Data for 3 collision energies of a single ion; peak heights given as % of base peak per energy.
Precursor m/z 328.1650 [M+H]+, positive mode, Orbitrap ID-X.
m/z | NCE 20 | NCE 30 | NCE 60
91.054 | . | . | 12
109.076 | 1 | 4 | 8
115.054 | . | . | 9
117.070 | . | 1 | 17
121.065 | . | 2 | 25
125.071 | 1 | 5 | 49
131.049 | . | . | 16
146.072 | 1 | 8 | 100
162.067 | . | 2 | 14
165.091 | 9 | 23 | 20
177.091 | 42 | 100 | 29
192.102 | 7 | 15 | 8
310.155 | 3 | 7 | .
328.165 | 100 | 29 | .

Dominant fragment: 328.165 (C18H22N3O3+) at low energy, 146.072 (C10H10O+) at high energy.
1. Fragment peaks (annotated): 192.102 C11H14NO2+, 177.091 C11H13O2+, 165.091 C10H13O2+, 162.067 C10H10O2+, 146.072 C10H10O+, 131.049 C9H7O+, 121.065 C8H9O+, 117.070 C9H9+
2. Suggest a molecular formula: C18H21N3O3
3. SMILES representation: COc1cc2c(cc1OC)CN(C(=O)c1nc(C)cc(C)n1)CC2
